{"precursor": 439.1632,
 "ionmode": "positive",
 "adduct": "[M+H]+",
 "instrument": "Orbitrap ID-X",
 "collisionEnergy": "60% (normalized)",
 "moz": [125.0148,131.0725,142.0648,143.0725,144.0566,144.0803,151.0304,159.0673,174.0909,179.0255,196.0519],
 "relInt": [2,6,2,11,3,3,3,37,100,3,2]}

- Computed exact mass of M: 438.1571
- Formula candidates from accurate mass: C14H33Cl2FN6S2 (-2.3 ppm), C14H24ClF5N6O2 (-2.3 ppm), C22H23ClN6O2 (-2.7 ppm), C23H26F3O3P (-2.8 ppm), C16H27ClF4N2O5 (+3.3 ppm); 116 CHNOPSFCl formulas within 5 ppm
- Which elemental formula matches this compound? C22H23ClN6O2
- Diagnostic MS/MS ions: 125.0148 = chlorobenzyl
- Compound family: Indoles and derivatives / Indoles
- Functional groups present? amide, methoxy, benzene ring, indole, aryl chloride
- Structure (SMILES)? O(C)c1ccc2[nH]cc(CCNC(=O)CC(Cn3cnnn3)c3ccc(Cl)cc3)c2c1
